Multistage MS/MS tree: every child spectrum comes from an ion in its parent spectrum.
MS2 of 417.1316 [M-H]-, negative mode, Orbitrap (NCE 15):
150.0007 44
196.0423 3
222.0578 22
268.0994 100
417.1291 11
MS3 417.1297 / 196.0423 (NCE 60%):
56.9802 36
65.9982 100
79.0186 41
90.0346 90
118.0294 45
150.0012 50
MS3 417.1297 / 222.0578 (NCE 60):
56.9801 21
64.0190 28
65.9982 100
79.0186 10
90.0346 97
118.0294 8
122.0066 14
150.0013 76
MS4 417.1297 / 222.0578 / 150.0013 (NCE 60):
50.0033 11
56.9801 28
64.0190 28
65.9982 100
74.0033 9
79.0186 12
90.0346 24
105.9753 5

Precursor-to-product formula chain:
C21H25N2O3S2-, minus C12H15NOS gives C9H10NO2S-
C21H25N2O3S2-, minus C10H13NOS gives C11H12NO2S-, minus C4H8O gives C7H4NOS-
1. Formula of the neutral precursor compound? C21H26N2O3S2
2. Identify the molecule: ethyl 2-(benzylcarbamothioylamino)-5-ethyl-5-methyl-4,7-dihydrothieno[2,3-c]pyran-3-carboxylate
3. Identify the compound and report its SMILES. CCOC(=O)c1c(NC(=S)NCc2ccccc2)sc2c1CC(C)(CC)OC2
